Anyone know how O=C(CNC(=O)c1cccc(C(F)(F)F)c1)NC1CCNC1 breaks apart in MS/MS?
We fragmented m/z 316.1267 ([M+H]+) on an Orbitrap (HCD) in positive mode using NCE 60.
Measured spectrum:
strong (>30%): 114.0908
medium (5-30%): 229.0538 126.0365 84.0802 70.0647 [C4H8N+]
weak (<5%): 42.0336 [C2H4N+]
